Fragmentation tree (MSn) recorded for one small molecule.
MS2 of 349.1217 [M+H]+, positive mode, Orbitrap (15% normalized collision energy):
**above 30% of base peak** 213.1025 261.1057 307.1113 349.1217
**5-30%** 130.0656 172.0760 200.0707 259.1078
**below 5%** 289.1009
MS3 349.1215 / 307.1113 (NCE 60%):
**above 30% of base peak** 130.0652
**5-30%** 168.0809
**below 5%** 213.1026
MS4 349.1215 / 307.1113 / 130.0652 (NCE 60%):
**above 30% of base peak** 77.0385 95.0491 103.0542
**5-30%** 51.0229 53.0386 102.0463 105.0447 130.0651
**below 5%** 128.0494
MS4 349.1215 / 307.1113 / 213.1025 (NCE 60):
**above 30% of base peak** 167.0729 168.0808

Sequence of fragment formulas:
C17H21N2O4S+, minus C2H2O gives C15H19N2O3S+, minus C6H11NO3S gives C9H8N+
C17H21N2O4S+, minus C2H2O gives C15H19N2O3S+, minus C2H6O2S gives C13H13N2O+
1. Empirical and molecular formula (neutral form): C17H20N2O4S
2. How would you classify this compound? Carboxylic acids and derivatives / Amino acids, peptides, and analogues
3. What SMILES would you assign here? CSCCC(NC(=O)Cn1cc(C(C)=O)c2ccccc21)C(=O)O
4. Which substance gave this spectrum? EiM08-11071
